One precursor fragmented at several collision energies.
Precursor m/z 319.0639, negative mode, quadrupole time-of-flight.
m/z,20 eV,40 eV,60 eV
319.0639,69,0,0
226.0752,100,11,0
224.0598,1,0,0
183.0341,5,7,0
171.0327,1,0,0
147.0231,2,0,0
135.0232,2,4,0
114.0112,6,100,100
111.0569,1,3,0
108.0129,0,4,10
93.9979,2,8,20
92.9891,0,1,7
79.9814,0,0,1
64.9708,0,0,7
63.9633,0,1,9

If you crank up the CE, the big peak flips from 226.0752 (C10H13ClN3O-) to 114.0112 (C5H5ClN-).
- Determine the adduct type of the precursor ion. [M-H]-
- Which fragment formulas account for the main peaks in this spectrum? 226.0752 C10H13ClN3O-; 114.0112 C5H5ClN-; 108.0129 C2H6NO2S-; 93.9979 CH4NO2S-
- Provide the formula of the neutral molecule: C11H17ClN4O3S
- Report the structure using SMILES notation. CNS(=O)(=O)N1CCN(C(=O)c2cc(Cl)cn2C)CC1
